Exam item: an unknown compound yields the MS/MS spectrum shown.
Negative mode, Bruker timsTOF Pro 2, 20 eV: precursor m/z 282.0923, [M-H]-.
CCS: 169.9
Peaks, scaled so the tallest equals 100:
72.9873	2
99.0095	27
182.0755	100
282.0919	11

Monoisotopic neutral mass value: 283.0991. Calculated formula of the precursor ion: C12H16N3O3S-. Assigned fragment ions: 182.0755 C8H12N3S-; 99.0095 C4H3O3-. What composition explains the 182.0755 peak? C8H12N3S-. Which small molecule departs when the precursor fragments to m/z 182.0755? C4H4O3. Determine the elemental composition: C12H17N3O3S. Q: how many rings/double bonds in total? 6. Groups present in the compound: carboxylic acid, amide. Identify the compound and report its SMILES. O=C(O)CCC(=O)Nc1nnc(C2CCCCC2)s1.
